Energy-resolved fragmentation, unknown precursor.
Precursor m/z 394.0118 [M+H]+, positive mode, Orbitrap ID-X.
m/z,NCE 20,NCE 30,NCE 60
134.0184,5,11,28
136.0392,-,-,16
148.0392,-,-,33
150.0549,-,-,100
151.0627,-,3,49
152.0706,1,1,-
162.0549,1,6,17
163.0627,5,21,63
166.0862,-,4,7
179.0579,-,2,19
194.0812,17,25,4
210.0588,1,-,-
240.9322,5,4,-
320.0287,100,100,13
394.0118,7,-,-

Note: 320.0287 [C15H15BrNO2+] is the top peak at low CE, replaced by 150.0549 [C8H8NO2+] once the energy is high.
Neutral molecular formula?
C17H16BrNO3S
Write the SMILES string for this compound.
COc1ccc(N2C(=O)CSC2c2cccc(Br)c2)c(OC)c1
